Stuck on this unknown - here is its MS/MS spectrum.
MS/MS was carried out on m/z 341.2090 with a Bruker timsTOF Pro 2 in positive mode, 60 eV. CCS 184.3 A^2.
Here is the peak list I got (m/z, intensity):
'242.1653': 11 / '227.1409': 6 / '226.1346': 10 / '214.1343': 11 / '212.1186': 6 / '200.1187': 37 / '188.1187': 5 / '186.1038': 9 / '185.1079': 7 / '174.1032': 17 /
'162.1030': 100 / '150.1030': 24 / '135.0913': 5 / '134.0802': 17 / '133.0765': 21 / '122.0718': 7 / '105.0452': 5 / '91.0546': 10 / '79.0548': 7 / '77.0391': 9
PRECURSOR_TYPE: [M+H]+
Molecular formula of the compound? C18H24N6O
What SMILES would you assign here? Cn1c(C2C(C3CC3)CCN2c2ncc3c(n2)CCCC3)n[nH]c1=O
